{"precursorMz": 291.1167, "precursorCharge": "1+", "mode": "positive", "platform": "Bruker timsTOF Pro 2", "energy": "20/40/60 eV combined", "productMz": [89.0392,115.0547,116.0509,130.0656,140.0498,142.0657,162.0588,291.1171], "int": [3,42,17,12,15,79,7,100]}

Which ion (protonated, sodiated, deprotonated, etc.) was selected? [M+H]+. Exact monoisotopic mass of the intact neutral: 290.1089. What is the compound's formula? C15H18N2O2S. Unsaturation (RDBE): 8. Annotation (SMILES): CC1CN(Cc2ccc3ccccc3n2)CCS1(=O)=O. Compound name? 2-methyl-4-[(quinolin-2-yl)methyl]-1lambda6-thiomorpholine-1,1-dione.
